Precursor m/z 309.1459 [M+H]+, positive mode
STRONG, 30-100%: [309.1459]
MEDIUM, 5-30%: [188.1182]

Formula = C16H16N6O
Fragments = 188.1182 C11H14N3+
Instrument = Orbitrap ID-X
Collision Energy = NCE 20%
